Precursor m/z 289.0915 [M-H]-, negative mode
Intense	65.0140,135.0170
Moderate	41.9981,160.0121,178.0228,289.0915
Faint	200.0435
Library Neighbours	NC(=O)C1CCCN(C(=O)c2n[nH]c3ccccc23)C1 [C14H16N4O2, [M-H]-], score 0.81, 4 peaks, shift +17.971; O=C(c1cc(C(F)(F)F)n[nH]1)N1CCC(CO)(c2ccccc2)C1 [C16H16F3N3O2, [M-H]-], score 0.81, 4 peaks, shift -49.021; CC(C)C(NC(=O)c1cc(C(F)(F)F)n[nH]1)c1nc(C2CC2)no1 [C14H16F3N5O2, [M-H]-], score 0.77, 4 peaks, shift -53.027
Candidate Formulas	C13H19FO4S (-0.1 ppm), C11H13F3N4O2 (-1.0 ppm), C12H17F2N2O2P (-2.7 ppm), C10H17F3O6 (+3.6 ppm), C8H14F4N4O3 (-4.9 ppm); 20 CHNOPSFCl formulas within 5 ppm
Formula	C11H13F3N4O2
Precursor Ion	C11H12F3N4O2-
Fragments	200.0435 C8H5F3N3-; 160.0121 C5HF3N3-; 135.0170 C4H2F3N2-; 65.0140 C3HN2-; 41.9981 CNO-
Groups	amide; piperidine; pyrazole; trifluoromethyl
Name	1-[3-(trifluoromethyl)-1H-pyrazole-5-carbonyl]piperidine-3-carboxamide
Smiles	NC(=O)C1CCCN(C(=O)c2cc(C(F)(F)F)[nH]n2)C1
Instrument	Orbitrap ID-X
Collision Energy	NCE 45
